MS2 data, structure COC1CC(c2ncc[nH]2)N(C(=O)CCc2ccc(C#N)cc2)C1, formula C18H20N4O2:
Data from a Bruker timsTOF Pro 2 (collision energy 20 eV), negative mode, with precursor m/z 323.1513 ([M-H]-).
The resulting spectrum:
over 30%: 134.0723; 166.0984; 173.0718; 248.1197; 291.1249; 323.1512. 5 to 30%: 105.0456; 107.0612; 130.0662; 183.0561.
CCS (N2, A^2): 178.6
